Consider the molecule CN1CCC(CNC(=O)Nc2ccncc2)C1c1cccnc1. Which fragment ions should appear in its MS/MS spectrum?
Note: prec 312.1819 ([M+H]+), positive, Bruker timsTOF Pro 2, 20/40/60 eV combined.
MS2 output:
above 30% of base peak: [121.041 [C6H5N2O+]	192.150 [C11H18N3+]	95.061 [C5H7N2+]]
5-30%: [218.130 [C12H16N3O+]	120.082 [C8H10N+]	161.072 [C9H9N2O+]	163.124 [C10H15N2+]	84.082 [C5H10N+]	132.082 [C9H10N+]	175.124 [C11H15N2+]	118.065 [C8H8N+]]
below 5%: [161.108 [C10H13N2+]	117.058 [C8H7N+]	144.081 [C10H10N+]	312.183 [C17H22N5O+]	80.050 [C5H6N+]	175.087 [C10H11N2O+]	130.066 [C9H8N+]	96.082 [C6H10N+]	93.046 [C5H5N2+]]
